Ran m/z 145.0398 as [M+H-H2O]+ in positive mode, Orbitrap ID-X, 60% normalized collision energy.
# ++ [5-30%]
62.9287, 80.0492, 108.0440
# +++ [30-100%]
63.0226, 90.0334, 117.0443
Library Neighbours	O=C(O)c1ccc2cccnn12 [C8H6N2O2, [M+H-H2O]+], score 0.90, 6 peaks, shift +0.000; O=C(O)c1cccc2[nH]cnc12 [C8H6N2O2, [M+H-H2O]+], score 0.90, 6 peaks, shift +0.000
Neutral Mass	162.0429
Formula	C8H6N2O2
Smiles	O=C(O)c1c[nH]c2cccnc12
